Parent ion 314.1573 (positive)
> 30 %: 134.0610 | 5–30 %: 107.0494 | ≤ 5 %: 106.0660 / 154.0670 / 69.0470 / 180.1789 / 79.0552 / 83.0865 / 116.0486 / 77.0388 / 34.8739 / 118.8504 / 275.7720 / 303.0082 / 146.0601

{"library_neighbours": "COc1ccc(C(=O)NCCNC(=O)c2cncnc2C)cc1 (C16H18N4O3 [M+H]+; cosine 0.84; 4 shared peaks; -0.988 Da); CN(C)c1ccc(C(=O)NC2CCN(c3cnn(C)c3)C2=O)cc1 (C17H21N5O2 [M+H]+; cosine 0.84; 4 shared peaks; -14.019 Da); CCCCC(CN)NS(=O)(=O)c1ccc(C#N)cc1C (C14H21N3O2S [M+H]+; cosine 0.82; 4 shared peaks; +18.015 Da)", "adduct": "[M+H]+", "neutral_mass": "313.1489", "candidate_formulas": "C11H19N7O4 (+0.5 ppm), C16H21F2NO3 (+3.4 ppm), C13H25F2NO3S (-7.3 ppm); 28 CHNOPSFCl formulas within 10 ppm", "formula": "C16H21F2NO3", "groups": "amide; benzene ring", "name": "2-(cyclohexyloxy)-N-[2-(difluoromethoxy)-6-methylphenyl]acetamide", "smiles": "O(CC(=O)Nc1c(C)cccc1OC(F)F)C1CCCCC1", "instrument": "Bruker timsTOF Pro 2", "collision_energy": "40 eV", "ccs": "254.8"}
